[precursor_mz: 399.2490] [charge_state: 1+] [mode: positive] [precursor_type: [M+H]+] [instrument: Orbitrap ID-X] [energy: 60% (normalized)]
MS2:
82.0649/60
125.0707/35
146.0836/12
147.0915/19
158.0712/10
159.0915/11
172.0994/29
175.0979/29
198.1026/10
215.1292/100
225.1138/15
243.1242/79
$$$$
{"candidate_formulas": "C20H34N2O6 (+0.1 ppm), C29H31F (+1.9 ppm), C21H30N6O2 (-3.3 ppm), C19H39ClO6 (-4.5 ppm); 30 CHNOPSFCl formulas within 5 ppm", "formula": "C21H30N6O2", "rdbe": "10", "smiles": "CC(=O)N1CCC(CN(C)C(=O)c2cn(-c3nc(C)cc(C)n3)nc2C(C)C)C1"}
